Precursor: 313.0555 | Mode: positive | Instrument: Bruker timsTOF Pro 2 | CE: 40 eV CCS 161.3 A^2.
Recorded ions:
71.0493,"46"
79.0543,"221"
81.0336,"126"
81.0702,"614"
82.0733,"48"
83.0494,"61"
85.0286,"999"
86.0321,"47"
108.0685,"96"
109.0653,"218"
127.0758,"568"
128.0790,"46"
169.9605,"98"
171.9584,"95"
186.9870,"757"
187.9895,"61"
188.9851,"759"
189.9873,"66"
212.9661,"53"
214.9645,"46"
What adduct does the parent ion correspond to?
[M+H]+
Elemental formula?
C13H17BrN2O2
Substructures:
amide; pyridine; aryl bromide
In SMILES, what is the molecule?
Cc1cc(NC(=O)CCC2CCCO2)ncc1Br
Molecule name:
N-(5-bromo-4-methylpyridin-2-yl)-3-(oxolan-2-yl)propanamide
